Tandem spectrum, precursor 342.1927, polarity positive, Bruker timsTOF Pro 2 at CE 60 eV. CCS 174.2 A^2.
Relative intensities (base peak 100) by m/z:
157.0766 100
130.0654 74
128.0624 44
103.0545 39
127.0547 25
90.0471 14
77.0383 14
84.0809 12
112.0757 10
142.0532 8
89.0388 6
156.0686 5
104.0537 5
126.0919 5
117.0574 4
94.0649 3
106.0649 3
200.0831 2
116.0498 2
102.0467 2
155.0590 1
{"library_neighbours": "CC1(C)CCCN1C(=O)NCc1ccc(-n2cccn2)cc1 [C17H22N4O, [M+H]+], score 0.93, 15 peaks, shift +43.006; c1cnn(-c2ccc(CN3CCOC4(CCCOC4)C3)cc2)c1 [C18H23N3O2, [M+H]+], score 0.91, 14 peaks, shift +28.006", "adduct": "[M+H]+", "candidate_formulas": "C18H23N5O2 (+0.7 ppm), C13H23F4N5O (+4.5 ppm), C11H28FN7S2 (+6.6 ppm); 32 CHNOPSFCl formulas within 10 ppm", "formula": "C18H23N5O2", "diagnostic_ions": "84.0809 = tetrahydropyridinium (piperidine type), 77.0383 = phenyl", "smiles": "CNC(=O)C1CCN(C(=O)NCc2ccc(-n3cccn3)cc2)CC1", "name": "N4-methyl-N1-{[4-(1H-pyrazol-1-yl)phenyl]methyl}piperidine-1,4-dicarboxamide"}
